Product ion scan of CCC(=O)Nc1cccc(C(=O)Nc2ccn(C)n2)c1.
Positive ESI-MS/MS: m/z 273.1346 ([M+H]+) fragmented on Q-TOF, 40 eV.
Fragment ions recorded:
	pico 92.0498 intens. 40
	pico 93.0338 intens. 6
	pico 94.0655 intens. 8
	pico 103.0546 intens. 7
	pico 120.0451 intens. 8
	pico 120.0812 intens. 21
	pico 124.0512 intens. 8
	pico 130.0662 intens. 6
	pico 133.0528 intens. 9
	pico 148.0759 intens. 62
	pico 171.0791 intens. 8
	pico 176.0712 intens. 55
	pico 198.0907 intens. 15
	pico 199.0981 intens. 48
	pico 200.0822 intens. 28
	pico 255.1246 intens. 100
CCS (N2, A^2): 167.8
